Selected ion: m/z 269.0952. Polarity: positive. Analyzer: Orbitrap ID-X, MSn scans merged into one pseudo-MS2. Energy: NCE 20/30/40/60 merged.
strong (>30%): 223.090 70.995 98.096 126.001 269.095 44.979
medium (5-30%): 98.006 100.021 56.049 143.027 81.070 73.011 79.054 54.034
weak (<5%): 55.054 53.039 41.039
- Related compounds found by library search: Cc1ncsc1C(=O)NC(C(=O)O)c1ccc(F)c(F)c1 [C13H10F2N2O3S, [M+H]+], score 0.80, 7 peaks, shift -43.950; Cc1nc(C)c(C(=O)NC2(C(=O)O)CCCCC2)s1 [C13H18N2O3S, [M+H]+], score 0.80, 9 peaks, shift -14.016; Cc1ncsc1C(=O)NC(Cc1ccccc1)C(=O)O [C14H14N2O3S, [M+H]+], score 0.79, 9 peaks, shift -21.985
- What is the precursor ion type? [M+H]+
- Possible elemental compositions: C12H16N2O3S (-0.9 ppm), C7H17ClN6OS (+2.3 ppm), C9H14F2N2O5 (+3.2 ppm), C14H17ClO3 (+4.9 ppm); 13 CHNOPSFCl formulas within 5 ppm
- Molecular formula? C12H16N2O3S
- Give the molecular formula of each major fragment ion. 223.090 C11H15N2OS+; 126.001 C5H4NOS+; 98.096 C6H12N+
- Number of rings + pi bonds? 6
- Which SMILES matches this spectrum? Cc1ncsc1C(=O)NC1(C(=O)O)CCCCC1
